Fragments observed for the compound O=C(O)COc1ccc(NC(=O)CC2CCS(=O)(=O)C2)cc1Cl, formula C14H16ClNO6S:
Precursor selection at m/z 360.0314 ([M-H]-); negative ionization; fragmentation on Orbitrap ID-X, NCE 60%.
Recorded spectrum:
strong (>30%): 167.9850 [C7H3ClNO2-]
medium (5-30%): 63.9619 [O2S-] 64.9697 [HO2S-] 140.9981 142.0058 [C6H5ClNO-] 210.0320 [C10H9ClNO2-] 302.0254 [C12H13ClNO4S-]
weak (<5%): 132.0085 [C7H2NO2-] 153.0106 [C8H6ClO-] 154.0060 [C7H5ClNO-] 193.0419 [C11H10ClO-] 208.0164 [C10H7ClNO2-]
